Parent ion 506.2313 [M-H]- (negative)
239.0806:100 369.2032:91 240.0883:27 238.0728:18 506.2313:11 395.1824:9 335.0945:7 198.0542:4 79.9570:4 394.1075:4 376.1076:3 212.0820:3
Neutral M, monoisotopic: 507.2394. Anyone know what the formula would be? C26H30FN7O3. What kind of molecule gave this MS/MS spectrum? Benzodiazines. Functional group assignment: amide, alcohol, tertiary amine, benzene ring, pyrazole, pyrimidine, aryl fluoride. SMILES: CCN(CCO)CCCOc1ccc2c(Nc3cc(CC(=O)Nc4cccc(F)c4)[nH]n3)ncnc2c1. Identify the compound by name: barasertib-HQPA. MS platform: Orbitrap ID-X. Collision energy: NCE 45.
